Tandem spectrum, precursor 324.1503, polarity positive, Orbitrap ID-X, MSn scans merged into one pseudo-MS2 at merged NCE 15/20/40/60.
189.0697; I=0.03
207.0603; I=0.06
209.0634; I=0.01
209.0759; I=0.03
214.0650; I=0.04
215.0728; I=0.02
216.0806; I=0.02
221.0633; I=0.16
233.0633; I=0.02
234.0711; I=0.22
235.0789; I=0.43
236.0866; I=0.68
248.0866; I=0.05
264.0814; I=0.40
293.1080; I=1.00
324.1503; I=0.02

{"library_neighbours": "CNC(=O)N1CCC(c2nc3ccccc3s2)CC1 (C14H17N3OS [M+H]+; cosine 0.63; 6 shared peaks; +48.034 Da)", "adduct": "[M+H]+", "candidate_formulas": "C9H16F3N9O (+0.1 ppm), C11H22FN5O3S (+0.9 ppm), C19H18FN3O (-1.1 ppm), C13H23ClF5N (-2.8 ppm), C15H27Cl2NO2 (+3.5 ppm); 18 CHNOPSFCl formulas within 5 ppm", "formula": "C19H18FN3O", "precursor_ion": "C19H19FN3O+", "fragments": "293.1080 C18H14FN2O+, 264.0814 C17H11FNO+, 248.0866 C17H11FN+, 236.0866 C16H11FN+, 235.0789 C16H10FN+, 234.0711 C16H9FN+, 221.0633 C15H8FN+, 207.0603 C15H8F+", "neutral_losses": "CH5N (methylamine) to 293.1080", "class": "Indoles", "smiles": "CNCc1ccc(-c2[nH]c3cc(F)cc4c3c2CCNC4=O)cc1", "name": "Rucaparib"}
